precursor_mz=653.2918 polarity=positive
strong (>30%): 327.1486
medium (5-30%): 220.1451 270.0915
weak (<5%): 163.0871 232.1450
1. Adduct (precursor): [2M+H]+
2. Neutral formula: C14H22N4O3S
3. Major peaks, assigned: 327.1486 C14H23N4O3S+, 220.1451 C12H18N3O+
4. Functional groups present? lactam, sulfonamide, imidazole
5. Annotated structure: Cn1ccnc1C1C(CNS(C)(=O)=O)CCC(=O)N1C1CC1
6. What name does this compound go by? N-{[(2S,3R)-1-cyclopropyl-2-(1-methyl-1H-imidazol-2-yl)-6-oxopiperidin-3-yl]methyl}methanesulfonamide
7. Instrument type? Bruker timsTOF Pro 2
8. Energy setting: 40 eV
9. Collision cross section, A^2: 255.9
